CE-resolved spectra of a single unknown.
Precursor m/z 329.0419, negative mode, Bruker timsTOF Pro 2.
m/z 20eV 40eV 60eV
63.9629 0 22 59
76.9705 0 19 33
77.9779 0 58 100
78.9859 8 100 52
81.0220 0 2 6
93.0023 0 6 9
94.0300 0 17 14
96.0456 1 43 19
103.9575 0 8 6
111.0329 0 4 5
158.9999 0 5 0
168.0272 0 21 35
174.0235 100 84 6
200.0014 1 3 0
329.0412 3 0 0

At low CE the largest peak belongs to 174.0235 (C6H8NO3S-); by high CE, 77.9779 (CH2O2S-) is largest.
{"adduct": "[M-H]-", "fragments": "174.0235 C6H8NO3S-; 168.0272 C8H4F2NO-; 96.0456 C5H6NO-; 94.0300 C5H4NO-; 78.9859 CH3O2S-; 77.9779 CH2O2S-; 76.9705 CHO2S-; 63.9629 O2S-", "formula": "C13H12F2N2O4S", "smiles": "Cc1cc(CS(=O)(=O)CC(=O)Nc2ccc(F)cc2F)on1"}
